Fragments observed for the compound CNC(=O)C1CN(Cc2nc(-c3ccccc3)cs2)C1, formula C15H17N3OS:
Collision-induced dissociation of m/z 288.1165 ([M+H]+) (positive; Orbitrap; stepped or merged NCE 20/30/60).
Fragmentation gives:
44.0494 13 C2H6N+
58.0285 23 C2H4NO+
68.0492 24 C4H6N+
127.0865 100 C6H11N2O+
134.0183 39
174.0373 38 C10H8NS+
203.0637 12 C11H11N2S+
288.1166 48 C15H18N3OS+
